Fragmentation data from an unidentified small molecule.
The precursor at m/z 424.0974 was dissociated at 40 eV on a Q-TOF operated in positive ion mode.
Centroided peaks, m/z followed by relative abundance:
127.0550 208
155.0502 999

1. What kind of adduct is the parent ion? [M+H]+
2. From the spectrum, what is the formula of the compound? C21H17N3O5S
3. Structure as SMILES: COc1ccc(S(=O)(=O)n2nc(OC(=O)c3ccc4ccccc4c3)cc2N)cc1
